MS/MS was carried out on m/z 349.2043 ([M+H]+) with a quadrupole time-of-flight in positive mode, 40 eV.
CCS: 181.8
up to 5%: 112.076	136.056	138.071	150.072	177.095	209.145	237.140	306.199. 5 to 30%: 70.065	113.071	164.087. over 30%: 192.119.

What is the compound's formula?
C18H25FN4O2
Translate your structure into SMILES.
Cc1ccc(F)c(N2CCCC(NC(=O)C3CCCN3C(N)=O)C2)c1
